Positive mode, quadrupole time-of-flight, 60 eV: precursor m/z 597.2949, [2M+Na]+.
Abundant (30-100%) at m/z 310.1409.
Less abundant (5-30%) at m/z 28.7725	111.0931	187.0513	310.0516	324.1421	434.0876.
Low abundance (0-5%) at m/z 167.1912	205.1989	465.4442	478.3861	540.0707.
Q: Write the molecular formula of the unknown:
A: C17H21NO3
Q: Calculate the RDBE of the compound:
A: 8
Q: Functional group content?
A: carboxylic acid, amide, benzene ring, piperidine
Q: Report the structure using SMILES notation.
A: O=C(O)c1ccccc1C1CCN(C(=O)CC2CC2)CC1
